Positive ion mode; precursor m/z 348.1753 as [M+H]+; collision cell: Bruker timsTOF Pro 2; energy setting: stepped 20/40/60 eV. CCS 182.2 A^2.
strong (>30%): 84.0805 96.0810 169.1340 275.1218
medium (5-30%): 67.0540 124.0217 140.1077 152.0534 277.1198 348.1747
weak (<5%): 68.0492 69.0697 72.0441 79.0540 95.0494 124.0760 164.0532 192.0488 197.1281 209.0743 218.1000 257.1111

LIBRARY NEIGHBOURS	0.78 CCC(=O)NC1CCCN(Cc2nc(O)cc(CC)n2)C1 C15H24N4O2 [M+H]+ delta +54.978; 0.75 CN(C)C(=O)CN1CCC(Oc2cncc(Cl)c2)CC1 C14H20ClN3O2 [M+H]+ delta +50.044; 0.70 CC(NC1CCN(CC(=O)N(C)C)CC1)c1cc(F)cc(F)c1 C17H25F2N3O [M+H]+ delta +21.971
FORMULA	C18H25N3O2S
FRAGMENTS	275.1218 C15H19N2OS+; 169.1340 C9H17N2O+; 152.0534 C8H10NS+; 96.0810 C6H10N+; 84.0805 C5H10N+
SMILES	CCNC(=O)C1(NCC(=O)N2CCSc3ccccc32)CCCC1
